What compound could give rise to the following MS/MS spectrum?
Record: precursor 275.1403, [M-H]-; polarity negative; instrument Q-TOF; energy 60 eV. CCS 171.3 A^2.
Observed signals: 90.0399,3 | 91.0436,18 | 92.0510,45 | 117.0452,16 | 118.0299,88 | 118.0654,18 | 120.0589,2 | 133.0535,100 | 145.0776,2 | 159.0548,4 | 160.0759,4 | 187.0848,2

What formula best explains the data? C15H20N2O3. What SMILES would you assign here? O1CC(C)N(C(=O)c2ccc(NC(C)=O)cc2)C(C)C1.
